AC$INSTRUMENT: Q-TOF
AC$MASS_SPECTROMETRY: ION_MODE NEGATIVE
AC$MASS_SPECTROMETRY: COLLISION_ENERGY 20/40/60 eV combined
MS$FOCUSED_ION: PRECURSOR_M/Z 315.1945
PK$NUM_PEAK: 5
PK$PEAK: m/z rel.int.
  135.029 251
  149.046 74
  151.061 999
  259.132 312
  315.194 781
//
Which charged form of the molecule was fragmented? [M-H]-. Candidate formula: C16H24N6O. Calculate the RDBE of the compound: 8. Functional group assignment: amide, pyrazole. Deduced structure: CC(C)c1nnc(NC(=O)c2cc(C3CC3)n(C(C)(C)C)n2)[nH]1.
